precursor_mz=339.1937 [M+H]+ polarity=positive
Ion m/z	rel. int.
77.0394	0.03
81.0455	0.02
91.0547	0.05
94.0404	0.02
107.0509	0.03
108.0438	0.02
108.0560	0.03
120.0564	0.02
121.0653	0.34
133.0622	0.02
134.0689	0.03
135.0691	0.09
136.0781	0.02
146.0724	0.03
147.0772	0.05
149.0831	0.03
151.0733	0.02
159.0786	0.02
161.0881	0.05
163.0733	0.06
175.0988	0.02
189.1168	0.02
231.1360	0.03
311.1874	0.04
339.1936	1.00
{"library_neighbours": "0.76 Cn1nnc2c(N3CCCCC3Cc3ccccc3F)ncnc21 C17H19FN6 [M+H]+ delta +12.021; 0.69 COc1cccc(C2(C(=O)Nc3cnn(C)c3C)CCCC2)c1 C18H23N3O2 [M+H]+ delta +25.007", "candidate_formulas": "C15H31FN2OS2 (+0.7 ppm), C18H22N6O (+2.7 ppm), C17H27ClN4O (-2.7 ppm), C17H32ClFOS (+5.3 ppm); 35 CHNOPSFCl formulas within 10 ppm", "formula": "C18H22N6O", "fragments": "163.0733 C6H7N6+; 121.0653 C8H9O+; 107.0509 C7H7O+; 91.0547 C7H7+", "groups": "methoxy; benzene ring; piperidine; pyrimidine", "smiles": "COc1ccc(CC2CCCCN2c2ncnc3c2nnn3C)cc1", "instrument": "Bruker timsTOF Pro 2", "collision_energy": "stepped 20/40/60 eV", "ccs": "175.0"}
